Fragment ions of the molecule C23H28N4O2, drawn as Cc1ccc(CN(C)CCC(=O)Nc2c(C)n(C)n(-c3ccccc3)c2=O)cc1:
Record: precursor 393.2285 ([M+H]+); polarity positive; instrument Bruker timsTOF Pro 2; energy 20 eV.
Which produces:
1) 393.2292 (100) (C23H29N4O2+)
2) 258.1244 (78) (C14H16N3O2+)
3) 148.1127 (42) (C10H14N+)
4) 105.0703 (11) (C8H9+)
5) 240.1135 (9) (C14H14N3O+)
6) 350.1868 (2)
Ion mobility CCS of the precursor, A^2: 194.7
